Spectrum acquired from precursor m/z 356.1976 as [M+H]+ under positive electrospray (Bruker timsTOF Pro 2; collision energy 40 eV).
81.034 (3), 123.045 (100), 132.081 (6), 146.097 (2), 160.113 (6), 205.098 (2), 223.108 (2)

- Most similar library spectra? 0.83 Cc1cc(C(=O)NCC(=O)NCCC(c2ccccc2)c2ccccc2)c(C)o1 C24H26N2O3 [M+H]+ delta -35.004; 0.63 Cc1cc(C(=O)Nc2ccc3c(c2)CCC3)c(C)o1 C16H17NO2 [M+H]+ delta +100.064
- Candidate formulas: C20H25N3O3 (+2.1 ppm), C17H32ClF2NS (-2.5 ppm), C16H29F3NO2P (+4.3 ppm); 42 CHNOPSFCl formulas within 10 ppm
- What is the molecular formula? C20H25N3O3
- Ion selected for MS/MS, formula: C20H26N3O3+
- Exercise: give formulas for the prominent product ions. 160.113 C11H14N+; 132.081 C9H10N+; 123.045 C7H7O2+; 81.034 C5H5O+
- Which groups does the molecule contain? amide; aniline nitrogen; benzene ring; furan
- Translate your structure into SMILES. Cc1cc(C(=O)NCC(=O)NCCN2CCCc3ccccc32)c(C)o1
- Identify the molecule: 2-[(2,5-dimethylfuran-3-yl)formamido]-N-[2-(1,2,3,4-tetrahydroquinolin-1-yl)ethyl]acetamide
